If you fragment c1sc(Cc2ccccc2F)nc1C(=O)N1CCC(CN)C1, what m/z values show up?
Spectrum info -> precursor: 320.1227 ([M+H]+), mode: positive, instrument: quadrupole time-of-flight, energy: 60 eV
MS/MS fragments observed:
strong (>30%): 109.0454 152.0093
medium (5-30%): 141.0169 192.0283 220.0230
weak (<5%): 83.0290 134.0399 165.0167
Ion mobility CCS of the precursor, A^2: 168.4
